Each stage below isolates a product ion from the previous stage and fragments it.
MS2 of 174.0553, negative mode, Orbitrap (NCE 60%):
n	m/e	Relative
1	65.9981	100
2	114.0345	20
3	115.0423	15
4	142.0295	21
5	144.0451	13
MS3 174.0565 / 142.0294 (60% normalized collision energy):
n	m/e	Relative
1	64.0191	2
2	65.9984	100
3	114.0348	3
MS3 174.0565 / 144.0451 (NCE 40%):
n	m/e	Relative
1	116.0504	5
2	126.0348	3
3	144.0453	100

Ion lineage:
C10H8NO2-, minus CH4O gives C9H4NO-
C10H8NO2-, minus CH2O gives C9H6NO-
Precursor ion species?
[M-H]-
Proposed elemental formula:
C10H9NO2
Which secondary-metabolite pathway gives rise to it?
Alkaloids; Tryptophan alkaloids; Simple indole alkaloids
Enter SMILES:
COC(=O)c1c[nH]c2ccccc12
What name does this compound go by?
Methyl indole-3-carboxylate
What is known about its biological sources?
Aristolochia kaempferi, Aristolochia cucurbitifolia
